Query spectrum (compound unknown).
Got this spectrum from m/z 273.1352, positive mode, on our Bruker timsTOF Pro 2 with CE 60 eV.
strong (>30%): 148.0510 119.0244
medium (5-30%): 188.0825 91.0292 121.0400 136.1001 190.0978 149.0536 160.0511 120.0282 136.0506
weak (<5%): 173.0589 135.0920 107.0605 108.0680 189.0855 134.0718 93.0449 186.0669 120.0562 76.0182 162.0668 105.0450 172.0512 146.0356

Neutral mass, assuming [M+H]+: 273.1352 - 1.0073 = 272.1279 Da.
19 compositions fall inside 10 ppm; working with C14H16N4O2 (+2.2 ppm; RDBE 9).
Consistent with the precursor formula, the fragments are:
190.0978 C10H12N3O+, loss of C4H5NO
188.0825 C10H10N3O+, loss of C4H7NO
148.0510 C7H6N3O+, loss of C7H11NO
136.1001 C8H12N2+, loss of C6H5N2O2
121.0400 C6H5N2O+, loss of C8H12N2O
119.0244 C6H3N2O+, loss of C8H14N2O
91.0292 C5H3N2+, loss of C9H14N2O2
Fragment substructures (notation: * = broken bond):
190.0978 *C(=O)Nc1ccc(N2CCCC2)nc1
188.0825 *C(=O)Nc1ccc(N2CCCC2)nc1
121.0400 *C(=O)Nc1ccc(*)nc1
119.0244 *C(=O)Nc1ccc(*)nc1
Everything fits 5-methyl-N-[6-(pyrrolidin-1-yl)pyridin-3-yl]-1,2-oxazole-3-carboxamide, C14H16N4O2, SMILES Cc1cc(C(=O)Nc2ccc(N3CCCC3)nc2)no1.
